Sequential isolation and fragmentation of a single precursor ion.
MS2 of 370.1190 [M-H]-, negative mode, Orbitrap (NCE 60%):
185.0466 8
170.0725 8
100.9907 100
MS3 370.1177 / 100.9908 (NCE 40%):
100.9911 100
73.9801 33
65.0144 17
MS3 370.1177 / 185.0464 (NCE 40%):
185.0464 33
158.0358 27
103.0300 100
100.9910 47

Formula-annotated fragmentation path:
C17H17ClN7O-, minus C14H15N5O gives C3H2ClN2-
C17H17ClN7O-, minus C8H12ClN3 gives C9H5N4O-
FORMULA: C17H18ClN7O
CLASS: Carboxylic acid derivatives
SMILES: O=C(Nc1cn[nH]c1-c1ccccn1)c1nn(C2CCNCC2)cc1Cl
